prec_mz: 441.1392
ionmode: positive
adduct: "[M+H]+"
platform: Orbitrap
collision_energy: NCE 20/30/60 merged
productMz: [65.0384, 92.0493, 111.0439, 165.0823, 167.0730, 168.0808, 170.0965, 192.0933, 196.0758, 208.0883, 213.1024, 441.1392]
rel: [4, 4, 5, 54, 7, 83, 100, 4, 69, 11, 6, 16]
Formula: C22H21FN4O3S
Rdbe: 14
Groups: aniline nitrogen; sulfonamide; urea; benzene ring; aryl fluoride
Smiles: CN1c2ccc(F)cc2N(CCNC(=O)N(c2ccccc2)c2ccccc2)S1(=O)=O
